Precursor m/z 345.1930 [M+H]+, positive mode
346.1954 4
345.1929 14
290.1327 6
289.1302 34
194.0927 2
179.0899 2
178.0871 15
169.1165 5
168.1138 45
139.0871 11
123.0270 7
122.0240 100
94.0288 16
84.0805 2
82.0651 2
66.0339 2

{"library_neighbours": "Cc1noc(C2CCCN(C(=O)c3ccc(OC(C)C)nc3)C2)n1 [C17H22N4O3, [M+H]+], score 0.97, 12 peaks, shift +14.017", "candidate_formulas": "C18H24N4O3 (+2.6 ppm), C18H27ClF2N2 (+7.7 ppm), C15H26ClFN6 (-10.0 ppm); 42 CHNOPSFCl formulas within 10 ppm", "formula": "C18H24N4O3", "neutral_losses": "C4H8 (butene) to 289.1302", "diagnostic_ions": "84.0805 = tetrahydropyridinium (piperidine type)", "smiles": "Cc1noc(C2CCCN(C(=O)c3ccc(OCC(C)C)nc3)C2)n1", "instrument": "Bruker timsTOF Pro 2", "collision_energy": "stepped 20/40/60 eV", "ccs": "187.6"}
